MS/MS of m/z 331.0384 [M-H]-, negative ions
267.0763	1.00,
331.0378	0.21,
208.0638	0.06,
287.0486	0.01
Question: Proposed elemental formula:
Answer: C15H12N2O5S
Question: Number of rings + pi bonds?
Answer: 11
Question: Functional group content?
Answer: ester; methoxy; nitrile; sulfonamide; benzene ring; furan
Question: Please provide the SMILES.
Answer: COC(=O)C(C#N)=Cc1ccc(-c2ccc(S(N)(=O)=O)cc2)o1
Question: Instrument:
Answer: Orbitrap ID-X
Question: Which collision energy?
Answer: NCE 20%
